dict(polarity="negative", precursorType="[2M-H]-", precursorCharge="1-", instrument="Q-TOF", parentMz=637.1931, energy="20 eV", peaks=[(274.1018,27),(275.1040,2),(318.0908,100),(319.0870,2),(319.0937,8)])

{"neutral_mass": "319.0991", "formula": "C15H17N3O3S", "fragments": "274.1018 C14H16N3OS-", "name": "3-{[2-(methoxymethyl)-5H,6H,7H,8H-pyrido[4,3-d]pyrimidin-6-yl]methyl}thiophene-2-carboxylic acid", "smiles": "COCc1ncc2c(n1)CCN(Cc1ccsc1C(=O)O)C2"}
